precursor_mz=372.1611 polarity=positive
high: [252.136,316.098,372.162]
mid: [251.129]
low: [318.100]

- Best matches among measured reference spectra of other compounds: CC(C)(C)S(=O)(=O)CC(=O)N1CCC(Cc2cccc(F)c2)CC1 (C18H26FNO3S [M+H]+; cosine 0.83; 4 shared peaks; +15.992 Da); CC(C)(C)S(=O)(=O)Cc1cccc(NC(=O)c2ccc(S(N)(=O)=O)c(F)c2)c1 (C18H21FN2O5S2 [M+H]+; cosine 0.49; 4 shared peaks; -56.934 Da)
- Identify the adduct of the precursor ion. [M+Na]+
- Candidate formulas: C19H27NO3S (+2.0 ppm), C11H24ClN9O2 (-6.5 ppm), C16H23N5O4 (-8.9 ppm); 39 CHNOPSFCl formulas within 10 ppm
- Identify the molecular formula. C19H27NO3S
- Losses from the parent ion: C4H8 (butene) to 316.098
- Structure, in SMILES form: CC(C)(C)S(=O)(=O)Cc1cccc(NC(=O)CC2=CCCCC2)c1
- Instrument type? Bruker timsTOF Pro 2
- Energy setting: 20/40/60 eV combined
- Collision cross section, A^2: 193.5
